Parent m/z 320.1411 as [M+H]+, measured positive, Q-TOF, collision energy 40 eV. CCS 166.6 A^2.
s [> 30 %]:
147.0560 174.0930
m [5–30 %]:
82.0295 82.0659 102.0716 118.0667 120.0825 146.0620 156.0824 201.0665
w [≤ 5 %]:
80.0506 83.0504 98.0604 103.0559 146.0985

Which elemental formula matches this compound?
C16H18FN3O3
Can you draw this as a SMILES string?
O=C(CCn1cnc2ccccc2c1=O)N1CC(F)CC1CO
What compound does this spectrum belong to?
3-{3-[(2S,4S)-4-fluoro-2-(hydroxymethyl)pyrrolidin-1-yl]-3-oxopropyl}-3,4-dihydroquinazolin-4-one
